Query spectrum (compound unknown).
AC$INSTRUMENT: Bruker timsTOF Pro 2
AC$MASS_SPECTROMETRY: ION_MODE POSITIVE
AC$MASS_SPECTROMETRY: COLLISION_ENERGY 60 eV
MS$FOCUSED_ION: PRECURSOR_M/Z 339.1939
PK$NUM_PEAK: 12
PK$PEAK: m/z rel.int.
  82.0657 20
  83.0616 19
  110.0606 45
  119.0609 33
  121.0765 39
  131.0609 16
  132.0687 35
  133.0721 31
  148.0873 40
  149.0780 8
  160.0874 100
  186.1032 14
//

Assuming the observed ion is [M+H]+, M is 339.1939 - 1.0073 = 338.1866 Da.
How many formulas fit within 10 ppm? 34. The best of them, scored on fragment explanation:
C15H23FN6O2 -0.1 ppm, 86%
C16H27N4O2P -1.6 ppm, 86%
C18H22N6O +3.3 ppm, 86%
Tied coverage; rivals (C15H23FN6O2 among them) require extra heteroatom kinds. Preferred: C18H22N6O, +3.3 ppm, RDBE 11.
Peak-by-peak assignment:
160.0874 C9H10N3+, loss of C9H13N3O
148.0873 C8H10N3+, loss of C10H13N3O
132.0687 C8H8N2+, loss of C10H15N4O
131.0609 C8H7N2+, loss of C10H16N4O
121.0765 C7H9N2+, loss of C11H14N4O
119.0609 C7H7N2+, loss of C11H16N4O
110.0606 C6H8NO+, loss of C12H15N5
83.0616 C4H7N2+, loss of C14H16N4O
82.0657 C5H8N+, loss of C13H15N5O
Portions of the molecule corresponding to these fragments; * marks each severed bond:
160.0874 *CNc1nc2ccccc2n1C
148.0873 *Nc1nc2ccccc2n1C
132.0687 *c1nc2ccccc2n1C
131.0609 *c1nc2ccccc2n1C
Structure: CN1C(=O)CC(CNc2nc3ccccc3n2C)C1c1nccn1C (C18H22N6O).
